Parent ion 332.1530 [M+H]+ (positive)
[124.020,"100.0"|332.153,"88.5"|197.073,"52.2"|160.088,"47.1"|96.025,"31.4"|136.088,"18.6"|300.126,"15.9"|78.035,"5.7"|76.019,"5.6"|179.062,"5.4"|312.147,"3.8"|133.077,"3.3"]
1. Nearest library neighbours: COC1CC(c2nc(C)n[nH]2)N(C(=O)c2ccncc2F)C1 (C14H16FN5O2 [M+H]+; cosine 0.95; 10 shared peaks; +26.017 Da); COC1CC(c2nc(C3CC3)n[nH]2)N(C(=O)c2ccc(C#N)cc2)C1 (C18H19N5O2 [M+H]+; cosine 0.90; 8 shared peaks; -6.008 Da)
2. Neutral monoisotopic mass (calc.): 331.1445
3. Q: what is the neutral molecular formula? C16H18FN5O2
4. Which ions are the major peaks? 312.147 C16H18N5O2+; 300.126 C15H15FN5O+; 197.073 C9H10FN2O2+; 179.062 C9H8FN2O+; 124.020 C6H3FNO+; 96.025 C5H3FN+
5. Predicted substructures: amide; methoxy; pyridine; pyrrolidine; aryl fluoride
6. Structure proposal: COC1CC(c2nc(C3CC3)n[nH]2)N(C(=O)c2ccncc2F)C1
7. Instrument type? Bruker timsTOF Pro 2
8. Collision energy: stepped 20/40/60 eV
